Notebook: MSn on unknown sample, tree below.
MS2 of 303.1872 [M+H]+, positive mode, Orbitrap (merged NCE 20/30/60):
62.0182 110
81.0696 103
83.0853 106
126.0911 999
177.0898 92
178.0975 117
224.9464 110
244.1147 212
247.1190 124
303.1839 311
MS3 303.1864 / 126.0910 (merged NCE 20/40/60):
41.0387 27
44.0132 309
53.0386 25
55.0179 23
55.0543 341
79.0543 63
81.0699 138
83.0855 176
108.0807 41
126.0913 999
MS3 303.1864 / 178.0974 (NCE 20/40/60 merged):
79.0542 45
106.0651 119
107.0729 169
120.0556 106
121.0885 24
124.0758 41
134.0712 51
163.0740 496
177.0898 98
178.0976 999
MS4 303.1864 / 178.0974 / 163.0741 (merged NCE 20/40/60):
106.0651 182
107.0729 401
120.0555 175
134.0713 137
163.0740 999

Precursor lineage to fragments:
C15H25F2N2O2+, minus C8H13F2NO gives C7H12NO+
1. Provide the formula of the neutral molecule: C15H24F2N2O2
2. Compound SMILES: CC(C)NC(=O)C1CCCC(NC(=O)C2C(C)C2(F)F)C1
